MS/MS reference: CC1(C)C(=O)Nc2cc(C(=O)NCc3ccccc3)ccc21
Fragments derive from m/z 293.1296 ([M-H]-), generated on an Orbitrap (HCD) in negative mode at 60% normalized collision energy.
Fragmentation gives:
Low, 0-5% | 146.061 [C9H8NO-] / 143.037 [C9H5NO-]
Mid, 5-30% | 159.069 [C10H9NO-] / 187.051 [C10H7N2O2-] / 145.053 [C9H7NO-] / 159.056 [C9H7N2O-] / 162.056 / 160.076 [C10H10NO-]
High, 30-100% | 277.098 [C17H13N2O2-] / 41.998 [CNO-] / 144.045 [C9H6NO-] / 278.106 [C17H14N2O2-]
